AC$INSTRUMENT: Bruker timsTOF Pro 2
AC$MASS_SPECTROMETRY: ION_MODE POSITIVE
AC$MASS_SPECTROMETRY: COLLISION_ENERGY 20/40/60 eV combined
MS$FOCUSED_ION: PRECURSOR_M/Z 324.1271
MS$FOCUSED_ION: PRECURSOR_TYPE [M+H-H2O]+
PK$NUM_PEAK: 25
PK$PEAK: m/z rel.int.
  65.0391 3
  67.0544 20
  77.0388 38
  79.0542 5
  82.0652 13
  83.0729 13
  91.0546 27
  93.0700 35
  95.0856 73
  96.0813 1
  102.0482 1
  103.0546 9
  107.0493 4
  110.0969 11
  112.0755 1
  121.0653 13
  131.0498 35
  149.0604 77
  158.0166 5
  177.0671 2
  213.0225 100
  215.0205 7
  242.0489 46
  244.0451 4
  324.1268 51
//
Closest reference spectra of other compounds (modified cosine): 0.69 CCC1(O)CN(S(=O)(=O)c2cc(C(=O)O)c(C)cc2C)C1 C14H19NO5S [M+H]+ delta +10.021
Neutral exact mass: 341.1297
Possible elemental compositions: C16H21ClFN3O2 (-0.7 ppm), C9H20F5N5OS (-1.4 ppm), C16H23NO5S (+2.0 ppm), C8H19F4N5O5 (-5.4 ppm); 53 CHNOPSFCl formulas within 10 ppm
What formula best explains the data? C16H23NO5S
Q: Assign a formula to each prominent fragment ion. 242.0489 C10H12NO4S+, 213.0225 C9H9O4S+, 149.0604 C9H9O2+, 95.0856 C7H11+, 77.0388 C6H5+
What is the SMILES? Cc1ccc(S(=O)(=O)NCCCC2(O)CCC2)c(C)c1C(=O)O
